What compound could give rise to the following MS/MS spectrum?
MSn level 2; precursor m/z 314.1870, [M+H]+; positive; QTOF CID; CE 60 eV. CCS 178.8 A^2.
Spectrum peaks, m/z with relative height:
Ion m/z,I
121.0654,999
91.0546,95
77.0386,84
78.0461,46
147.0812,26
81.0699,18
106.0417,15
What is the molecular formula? C18H23N3O2
What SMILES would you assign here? COc1ccc(C2(C(=O)NCc3cc[nH]n3)CCCCC2)cc1
